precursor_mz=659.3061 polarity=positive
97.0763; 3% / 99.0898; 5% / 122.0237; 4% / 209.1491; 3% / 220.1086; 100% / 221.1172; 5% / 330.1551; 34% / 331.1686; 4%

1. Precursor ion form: [2M+H]+
2. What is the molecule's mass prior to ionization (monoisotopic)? 329.1488
3. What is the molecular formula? C16H19N5O3
4. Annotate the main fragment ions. 330.1551 C16H20N5O3+; 220.1086 C11H14N3O2+; 99.0898 C5H11N2+
5. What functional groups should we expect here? amide, tertiary amine, pyridine, piperazine
6. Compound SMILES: CN1CCN(C(=O)c2ccc(O)nc2)CC1c1nc(C2CC2)no1
7. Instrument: Bruker timsTOF Pro 2
8. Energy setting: 20/40/60 eV combined
9. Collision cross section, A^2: 249.5
